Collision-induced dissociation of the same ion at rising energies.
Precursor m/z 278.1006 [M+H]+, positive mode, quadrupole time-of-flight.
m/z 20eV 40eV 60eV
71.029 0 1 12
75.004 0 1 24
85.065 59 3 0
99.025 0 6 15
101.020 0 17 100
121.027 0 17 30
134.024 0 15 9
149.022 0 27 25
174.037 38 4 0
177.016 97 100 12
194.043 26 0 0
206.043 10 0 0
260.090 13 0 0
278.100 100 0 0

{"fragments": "260.090 C12H13F3NO2+; 206.043 C8H7F3NO2+; 194.043 C7H7F3NO2+; 177.016 C7H4F3O2+; 174.037 C7H6F2NO2+; 149.022 C6H4F3O+; 121.027 C5H4F3+; 85.065 C5H9O+", "formula": "C12H14F3NO3", "smiles": "Cc1cc(C(=O)NCC2CCCO2)c(C(F)(F)F)o1"}
